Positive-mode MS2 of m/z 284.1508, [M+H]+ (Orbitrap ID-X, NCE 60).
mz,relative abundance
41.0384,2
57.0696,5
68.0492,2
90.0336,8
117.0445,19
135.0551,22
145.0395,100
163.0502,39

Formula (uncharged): C15H17N5O
Predicted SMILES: CC(C)Cn1cc(NC(=O)c2ncn3ccccc23)cn1
